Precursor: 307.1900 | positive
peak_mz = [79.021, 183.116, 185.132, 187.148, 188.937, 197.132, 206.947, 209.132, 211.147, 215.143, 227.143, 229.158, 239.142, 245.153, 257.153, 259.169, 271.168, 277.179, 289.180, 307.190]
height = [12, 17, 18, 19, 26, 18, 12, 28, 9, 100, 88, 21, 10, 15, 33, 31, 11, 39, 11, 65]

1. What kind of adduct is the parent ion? [M+H]+
2. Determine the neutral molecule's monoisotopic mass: 306.1831
3. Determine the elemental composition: C18H26O4
4. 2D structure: COC(=O)CCC1(C)C(C)=CC(=O)C23COCC2CCCC13
5. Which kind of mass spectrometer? Orbitrap ID-X
6. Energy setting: NCE 20
